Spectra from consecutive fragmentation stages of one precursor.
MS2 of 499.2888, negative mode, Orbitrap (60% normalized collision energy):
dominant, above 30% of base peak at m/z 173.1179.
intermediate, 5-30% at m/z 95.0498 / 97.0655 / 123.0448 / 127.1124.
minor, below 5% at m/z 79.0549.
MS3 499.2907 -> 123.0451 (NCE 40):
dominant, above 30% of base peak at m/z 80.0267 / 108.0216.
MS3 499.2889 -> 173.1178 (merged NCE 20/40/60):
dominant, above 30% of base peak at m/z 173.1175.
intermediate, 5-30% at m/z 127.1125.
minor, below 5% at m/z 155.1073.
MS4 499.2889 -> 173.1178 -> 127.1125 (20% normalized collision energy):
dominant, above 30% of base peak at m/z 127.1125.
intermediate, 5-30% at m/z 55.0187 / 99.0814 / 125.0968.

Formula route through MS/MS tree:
C26H43O9- -(C19H36O7)-> C7H7O2-
C26H43O9- -(C17H26O6)-> C9H17O3- -(CH2O2)-> C8H15O-
Question: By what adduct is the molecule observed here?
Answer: [M-H]-
Question: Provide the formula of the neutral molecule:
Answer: C26H44O9
Question: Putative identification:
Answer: Mupirocin
Question: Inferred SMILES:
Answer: CC(=CC(=O)OCCCCCCCCC(=O)O)CC1OCC(CC2OC2C(C)C(C)O)C(O)C1O
